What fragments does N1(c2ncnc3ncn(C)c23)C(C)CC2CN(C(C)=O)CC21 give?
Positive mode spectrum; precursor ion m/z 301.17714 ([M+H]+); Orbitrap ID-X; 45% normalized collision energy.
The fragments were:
Peak	mz	Abund
1	68.04933	355
2	93.06978	79
3	110.09631	1000
4	150.07737	611
5	162.07739	77
6	174.07761	148
7	176.09316	133
8	230.14044	82
9	242.14022	681
10	259.16674	691
11	301.17752	822
